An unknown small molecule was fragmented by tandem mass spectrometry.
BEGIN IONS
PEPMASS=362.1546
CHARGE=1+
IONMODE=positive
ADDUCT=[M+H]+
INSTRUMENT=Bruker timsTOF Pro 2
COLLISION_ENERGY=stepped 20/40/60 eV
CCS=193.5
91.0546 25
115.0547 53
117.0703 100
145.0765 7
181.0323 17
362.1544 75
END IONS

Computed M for [M+H]+: 362.1546 - 1.0073 = 361.1473
Taking C18H23N3O3S from the 75 candidates at 10 ppm (+3.6 ppm error, RDBE 9).
How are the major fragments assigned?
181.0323 C9H9O2S+, loss of C9H15N3O
145.0765 C9H9N2+, loss of C9H15NO3S
117.0703 C9H9+, loss of C9H15N3O3S
115.0547 C9H7+, loss of C9H17N3O3S
91.0546 C7H7+, loss of C11H17N3O3S; benzyl/tropylium
Likely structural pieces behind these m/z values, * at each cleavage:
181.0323 *S(=O)(=O)c1ccc2c(c1)CCC2
117.0703 *c1ccc2c(c1)CCC2
115.0547 *c1ccc2c(c1)CCC2
Final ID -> C1CCCCC1Cc1nnc(NS(=O)(=O)c2ccc3c(c2)CCC3)o1 | C18H23N3O3S
